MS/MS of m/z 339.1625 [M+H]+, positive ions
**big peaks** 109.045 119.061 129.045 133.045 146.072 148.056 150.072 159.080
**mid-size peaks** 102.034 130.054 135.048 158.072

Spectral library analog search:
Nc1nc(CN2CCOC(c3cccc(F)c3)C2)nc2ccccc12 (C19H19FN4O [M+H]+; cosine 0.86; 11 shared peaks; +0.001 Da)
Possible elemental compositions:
C18H24ClFN2O (-2.6 ppm), C19H19FN4O (+2.8 ppm), C15H27FO5S (-3.3 ppm), C12H24FN4O4P (+9.8 ppm); 47 CHNOPSFCl formulas within 10 ppm
Provide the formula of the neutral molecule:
C19H19FN4O
Label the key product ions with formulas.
159.080 C11H11O+, 150.072 C9H9FN+, 148.056 C9H7FN+, 135.048 C8H6FN+, 133.045 C9H6F+, 129.045 C8H5N2+, 109.045 C7H6F+
What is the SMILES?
Nc1nc(CN2CCOC(c3ccc(F)cc3)C2)nc2ccccc12
Instrument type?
Bruker timsTOF Pro 2
Energy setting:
60 eV
CCS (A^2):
181.8
